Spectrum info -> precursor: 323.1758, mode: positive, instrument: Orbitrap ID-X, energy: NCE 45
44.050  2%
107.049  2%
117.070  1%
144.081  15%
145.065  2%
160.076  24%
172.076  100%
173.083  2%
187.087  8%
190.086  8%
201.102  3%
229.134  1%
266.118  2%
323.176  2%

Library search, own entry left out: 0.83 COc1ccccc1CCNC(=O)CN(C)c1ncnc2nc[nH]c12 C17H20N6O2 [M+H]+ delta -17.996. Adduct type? [M+H]+. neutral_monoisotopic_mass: 322.1681. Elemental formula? C20H22N2O2. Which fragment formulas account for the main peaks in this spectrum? 201.102 C12H13N2O+; 187.087 C11H11N2O+; 172.076 C11H10NO+; 160.076 C10H10NO+; 144.081 C10H10N+. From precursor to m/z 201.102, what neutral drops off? C8H10O. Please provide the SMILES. Cc1ccc2[nH]c(CNCCCOc3ccccc3)cc(=O)c2c1.
